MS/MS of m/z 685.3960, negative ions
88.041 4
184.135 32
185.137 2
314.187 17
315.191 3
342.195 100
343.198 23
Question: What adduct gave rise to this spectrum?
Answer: [2M-H]-
Question: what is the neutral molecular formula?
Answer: C18H25N5O2
Question: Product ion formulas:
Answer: 342.195 C18H24N5O2-; 184.135 C10H18NO2-; 88.041 C3H6NO2-
Question: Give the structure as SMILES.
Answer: CC(OC1CCCCCC1)C(=O)NCc1ccc(-c2nnn[nH]2)cc1
Question: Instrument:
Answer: Bruker timsTOF Pro 2
Question: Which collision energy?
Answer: stepped 20/40/60 eV
Question: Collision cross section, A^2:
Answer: 263.2
